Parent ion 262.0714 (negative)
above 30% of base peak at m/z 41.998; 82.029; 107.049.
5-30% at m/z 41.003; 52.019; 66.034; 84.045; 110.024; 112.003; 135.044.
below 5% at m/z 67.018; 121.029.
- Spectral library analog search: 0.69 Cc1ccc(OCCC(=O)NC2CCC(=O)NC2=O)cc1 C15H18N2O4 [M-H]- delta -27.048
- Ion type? [M-H]-
- Composition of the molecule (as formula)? C13H13NO5
- Which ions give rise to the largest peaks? 107.049 C7H7O-; 82.029 C4H4NO-; 41.998 CNO-
- Substructure-indicative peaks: 41.998 = cyanate
- Tentative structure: OC(=O)C1CCC(=O)N1C(=O)OCc1ccccc1
- Which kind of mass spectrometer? Orbitrap ID-X
- CE: NCE 60
